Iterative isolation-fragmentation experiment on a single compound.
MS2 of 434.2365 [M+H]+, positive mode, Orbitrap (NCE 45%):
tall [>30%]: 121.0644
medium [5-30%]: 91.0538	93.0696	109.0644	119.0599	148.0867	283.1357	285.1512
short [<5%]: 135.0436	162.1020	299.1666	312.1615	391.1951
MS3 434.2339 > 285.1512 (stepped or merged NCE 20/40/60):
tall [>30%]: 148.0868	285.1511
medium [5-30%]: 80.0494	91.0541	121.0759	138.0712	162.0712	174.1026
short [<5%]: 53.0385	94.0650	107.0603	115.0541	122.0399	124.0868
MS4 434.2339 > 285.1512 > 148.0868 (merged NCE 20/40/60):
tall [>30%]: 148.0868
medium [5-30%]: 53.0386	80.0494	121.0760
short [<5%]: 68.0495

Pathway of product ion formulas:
C25H29FN5O+ -(C9H11NO)-> C16H18FN4+ -(C8H8FN)-> C8H10N3+
Formula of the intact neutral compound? C25H28FN5O. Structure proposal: COc1ccccc1CN1CCc2nc(N3CCN(c4ccccc4F)CC3)ncc2C1. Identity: 1-(2-FLUOROPHENYL)-4-{6-[(2-METHOXYPHENYL)METHYL]-5H,6H,7H,8H-PYRIDO[4,3-D]PYRIMIDIN-2-YL}PIPERAZINE.
